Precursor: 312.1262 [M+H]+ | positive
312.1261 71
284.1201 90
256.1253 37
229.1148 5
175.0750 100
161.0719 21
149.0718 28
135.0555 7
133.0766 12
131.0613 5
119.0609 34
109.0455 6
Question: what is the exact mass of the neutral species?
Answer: 311.1182
Question: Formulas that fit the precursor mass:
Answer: C16H14FN5O (+2.2 ppm), C19H13N5 (+5.9 ppm), C13H20F3NO2S (+7.2 ppm); 36 CHNOPSFCl formulas within 10 ppm
Question: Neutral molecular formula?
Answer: C16H14FN5O
Question: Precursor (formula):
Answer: C16H15FN5O+
Question: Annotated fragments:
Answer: 135.0555 C7H7N2O+, 119.0609 C7H7N2+, 109.0455 C7H6F+
Question: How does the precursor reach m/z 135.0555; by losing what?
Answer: C9H8FN3
Question: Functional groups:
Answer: amide, benzene ring, pyridine, aryl fluoride
Question: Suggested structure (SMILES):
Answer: Cc1ncccc1NC(=O)c1cn(Cc2cccc(F)c2)nn1
Question: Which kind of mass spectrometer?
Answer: Bruker timsTOF Pro 2
Question: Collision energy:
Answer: 20 eV
Question: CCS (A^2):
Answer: 180.8
